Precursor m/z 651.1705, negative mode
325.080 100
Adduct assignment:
[2M-H]-
Determine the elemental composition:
C15H13F3N2O3
Rings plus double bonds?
9
Instrument:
Bruker timsTOF Pro 2
Energy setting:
20 eV
Collision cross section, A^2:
271.0
